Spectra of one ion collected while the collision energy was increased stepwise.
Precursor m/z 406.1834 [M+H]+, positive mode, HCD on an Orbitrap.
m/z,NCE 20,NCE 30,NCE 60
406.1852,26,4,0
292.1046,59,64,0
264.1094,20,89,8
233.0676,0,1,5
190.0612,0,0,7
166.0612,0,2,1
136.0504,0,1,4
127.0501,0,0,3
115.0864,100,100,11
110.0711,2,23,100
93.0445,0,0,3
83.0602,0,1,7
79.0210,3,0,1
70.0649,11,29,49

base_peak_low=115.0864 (C5H11N2O+); base_peak_high=110.0711 (C5H8N3+)
Question: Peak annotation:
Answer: 292.1046 C12H14N5O4+, 264.1094 C11H14N5O3+, 115.0864 C5H11N2O+, 110.0711 C5H8N3+, 70.0649 C4H8N+
Question: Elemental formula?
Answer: C17H23N7O5
Question: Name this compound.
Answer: Taltirelin
Question: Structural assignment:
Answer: CN1C(=O)CC(C(=O)NC(Cc2cnc[nH]2)C(=O)N2CCCC2C(N)=O)NC1=O
